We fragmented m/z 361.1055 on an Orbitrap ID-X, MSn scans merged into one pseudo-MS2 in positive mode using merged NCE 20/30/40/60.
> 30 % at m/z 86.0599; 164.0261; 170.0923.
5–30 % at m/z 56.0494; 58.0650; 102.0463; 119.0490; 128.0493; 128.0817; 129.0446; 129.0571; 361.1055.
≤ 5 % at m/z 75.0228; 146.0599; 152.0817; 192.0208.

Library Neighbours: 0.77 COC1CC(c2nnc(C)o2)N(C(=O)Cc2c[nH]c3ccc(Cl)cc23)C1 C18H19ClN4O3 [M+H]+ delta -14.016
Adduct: [M+H]+
Candidate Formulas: C13H21ClF3N2O2P (+0.3 ppm), C23H17FOS (-0.5 ppm), C17H17ClN4O3 (-1.9 ppm), C20H15F3O3 (+2.5 ppm), C18H12F4N4 (-4.4 ppm); 62 CHNOPSFCl formulas within 5 ppm
Formula: C17H17ClN4O3
Precursor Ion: C17H18ClN4O3+
Fragments: 170.0923 C7H12N3O2+, 164.0261 C9H7ClN+, 128.0817 C5H10N3O+, 86.0599 C4H8NO+, 58.0650 C3H8N+
Rdbe: 11
Smiles: Cc1nc(C2CN(C(=O)Cc3c[nH]c4ccc(Cl)cc34)CCO2)no1
